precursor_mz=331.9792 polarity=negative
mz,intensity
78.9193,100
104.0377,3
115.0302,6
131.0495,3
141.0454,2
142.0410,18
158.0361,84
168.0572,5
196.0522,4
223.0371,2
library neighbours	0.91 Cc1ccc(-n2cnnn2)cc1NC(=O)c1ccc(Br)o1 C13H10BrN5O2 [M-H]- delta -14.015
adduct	[M-H]-
formula	C12H8BrN5O2
precursor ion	C12H7BrN5O2-
smiles	n1nncn1-c1cccc(NC(=O)c2ccc(Br)o2)c1
name	5-bromo-N-[3-(1H-1,2,3,4-tetrazol-1-yl)phenyl]furan-2-carboxamide
instrument	Bruker timsTOF Pro 2
collision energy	40 eV
ccs	166.6
